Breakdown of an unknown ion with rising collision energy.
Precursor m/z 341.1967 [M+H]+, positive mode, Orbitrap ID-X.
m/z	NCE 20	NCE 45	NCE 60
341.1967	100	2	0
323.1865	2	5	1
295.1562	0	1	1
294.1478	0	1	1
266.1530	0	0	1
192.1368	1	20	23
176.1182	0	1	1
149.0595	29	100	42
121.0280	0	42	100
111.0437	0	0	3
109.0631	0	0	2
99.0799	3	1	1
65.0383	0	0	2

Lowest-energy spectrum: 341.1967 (C19H25N4O2+) on top. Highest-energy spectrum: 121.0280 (C7H5O2+) on top.
formula	C19H24N4O2
smiles	CCOc1ccc(C(=O)NCc2ccnc(N3CCCCC3)n2)cc1
